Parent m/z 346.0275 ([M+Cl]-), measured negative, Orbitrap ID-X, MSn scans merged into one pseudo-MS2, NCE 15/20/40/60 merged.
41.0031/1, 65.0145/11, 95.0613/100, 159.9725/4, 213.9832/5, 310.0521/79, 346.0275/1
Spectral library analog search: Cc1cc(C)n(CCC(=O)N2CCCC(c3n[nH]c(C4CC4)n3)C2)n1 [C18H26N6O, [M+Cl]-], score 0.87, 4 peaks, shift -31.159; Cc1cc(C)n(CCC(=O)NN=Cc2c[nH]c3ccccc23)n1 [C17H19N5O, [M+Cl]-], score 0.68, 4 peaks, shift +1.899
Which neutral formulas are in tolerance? C9H14FN3O6S (-2.0 ppm), C14H10N5O2P (+2.9 ppm), C14H15Cl2N3O (-3.6 ppm), C15H18ClNS2 (+3.8 ppm); 36 CHNOPSFCl formulas within 5 ppm
MolecularFormula: C14H15Cl2N3O
Looking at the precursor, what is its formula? C14H15Cl3N3O-
Which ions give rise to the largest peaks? 310.0521 C14H14Cl2N3O-; 213.9832 C9H6Cl2NO-; 159.9725 C6H4Cl2N-; 95.0613 C5H7N2-
Neutral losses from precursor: ClH (hydrogen chloride) to 310.0521
Enter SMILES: Cc1cc(C)n(CCC(=O)Nc2cc(Cl)cc(Cl)c2)n1
Compound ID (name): N-(3,5-dichlorophenyl)-3-(3,5-dimethyl-1H-pyrazol-1-yl)propanamide
